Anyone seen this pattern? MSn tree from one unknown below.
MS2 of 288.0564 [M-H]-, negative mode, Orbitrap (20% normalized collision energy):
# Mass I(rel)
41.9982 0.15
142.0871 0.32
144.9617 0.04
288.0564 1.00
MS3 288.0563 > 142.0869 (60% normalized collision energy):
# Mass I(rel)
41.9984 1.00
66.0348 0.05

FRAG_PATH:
C13H16Cl2NO2- -(C6H4Cl2)-> C7H12NO2-
Formula: C13H17Cl2NO2
Smiles: CC(C)CC(CO)NC(=O)c1cc(Cl)cc(Cl)c1
